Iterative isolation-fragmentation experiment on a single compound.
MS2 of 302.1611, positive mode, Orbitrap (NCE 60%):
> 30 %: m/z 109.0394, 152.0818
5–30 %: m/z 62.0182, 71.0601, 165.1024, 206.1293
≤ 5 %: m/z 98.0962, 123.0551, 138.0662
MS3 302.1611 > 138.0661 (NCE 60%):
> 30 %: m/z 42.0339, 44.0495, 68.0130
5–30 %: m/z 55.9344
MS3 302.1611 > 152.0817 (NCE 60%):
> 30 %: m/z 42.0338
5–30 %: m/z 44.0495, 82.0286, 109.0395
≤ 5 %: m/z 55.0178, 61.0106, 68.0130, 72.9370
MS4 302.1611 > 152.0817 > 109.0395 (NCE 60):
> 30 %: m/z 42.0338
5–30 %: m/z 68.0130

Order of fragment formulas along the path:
C15H20N5O2+ -(C9H12N2O)-> C6H8N3O+
C15H20N5O2+ -(C8H10N2O)-> C7H10N3O+ -(C2H5N)-> C5H5N2O+
- Which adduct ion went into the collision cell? [M+H]+
- MolecularFormula: C15H19N5O2
- Proposed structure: c1cnc(OCC2CCCN(c3cc(=O)n(C)cn3)C2)nc1
